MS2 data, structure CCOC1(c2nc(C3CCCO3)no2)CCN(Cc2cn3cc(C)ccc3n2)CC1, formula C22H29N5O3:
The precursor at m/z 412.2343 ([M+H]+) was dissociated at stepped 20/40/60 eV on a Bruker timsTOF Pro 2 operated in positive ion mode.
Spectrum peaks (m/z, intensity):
Dominant (30-100%): m/z 145.077 [C9H9N2+]	412.235 [C22H30N5O3+]
Intermediate (5-30%): m/z 119.061 [C7H7N2+]	174.103 [C10H12N3+]	226.135 [C14H16N3+]	342.193 [C18H24N5O2+]
Minor (0-5%): m/z 92.050	272.177 [C16H22N3O+]
Collision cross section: 198.6
